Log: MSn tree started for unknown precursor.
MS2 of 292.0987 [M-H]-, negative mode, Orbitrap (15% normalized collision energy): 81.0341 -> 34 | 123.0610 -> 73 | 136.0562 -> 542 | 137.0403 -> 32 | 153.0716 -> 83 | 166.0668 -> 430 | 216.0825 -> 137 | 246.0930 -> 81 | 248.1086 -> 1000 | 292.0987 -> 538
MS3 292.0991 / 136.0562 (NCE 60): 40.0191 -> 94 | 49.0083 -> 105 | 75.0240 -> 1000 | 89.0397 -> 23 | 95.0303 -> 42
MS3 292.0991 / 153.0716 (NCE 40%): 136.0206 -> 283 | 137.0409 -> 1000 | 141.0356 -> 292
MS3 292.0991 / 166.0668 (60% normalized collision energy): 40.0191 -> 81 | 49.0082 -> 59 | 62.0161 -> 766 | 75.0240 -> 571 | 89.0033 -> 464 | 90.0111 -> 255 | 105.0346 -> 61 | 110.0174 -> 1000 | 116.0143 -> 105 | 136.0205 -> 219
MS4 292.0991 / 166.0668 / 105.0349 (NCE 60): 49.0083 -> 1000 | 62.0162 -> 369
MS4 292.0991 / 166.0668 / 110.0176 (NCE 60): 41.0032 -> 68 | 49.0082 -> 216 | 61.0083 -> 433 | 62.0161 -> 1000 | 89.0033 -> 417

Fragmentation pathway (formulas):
C15H15FNO4-, minus C7H8O4 gives C8H7FN-
C15H15FNO4-, minus C6H5NO3 gives C9H10FO-
{"formula": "C15H16FNO4", "smiles": "c1(CNC(C)c2ccc(OC)c(F)c2)ccc(C(=O)O)o1"}
